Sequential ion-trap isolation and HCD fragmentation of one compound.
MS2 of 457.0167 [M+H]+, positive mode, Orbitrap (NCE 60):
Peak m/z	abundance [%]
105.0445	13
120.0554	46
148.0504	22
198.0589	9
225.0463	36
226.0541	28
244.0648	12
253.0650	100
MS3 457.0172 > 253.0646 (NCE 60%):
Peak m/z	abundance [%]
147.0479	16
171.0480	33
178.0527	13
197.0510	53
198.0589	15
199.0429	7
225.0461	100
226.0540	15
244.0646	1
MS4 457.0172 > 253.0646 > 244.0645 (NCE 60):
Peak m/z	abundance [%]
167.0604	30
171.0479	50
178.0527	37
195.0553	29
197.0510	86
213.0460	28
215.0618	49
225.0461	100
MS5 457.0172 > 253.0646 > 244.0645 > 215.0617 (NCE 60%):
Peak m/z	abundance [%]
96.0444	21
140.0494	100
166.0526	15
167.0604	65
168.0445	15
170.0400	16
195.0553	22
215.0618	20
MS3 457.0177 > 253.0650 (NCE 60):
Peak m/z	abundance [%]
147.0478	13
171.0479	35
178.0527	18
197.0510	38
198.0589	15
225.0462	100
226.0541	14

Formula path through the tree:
C16H15FIN4O3+ -(C2H7INO2)-> C14H8FN3O+
Which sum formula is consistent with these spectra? C16H14FIN4O3
Compound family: Imidazopyridines
What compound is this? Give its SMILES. c1ncn2c(Nc3ccc(I)cc3F)c(C(=O)NOCCO)ccc12
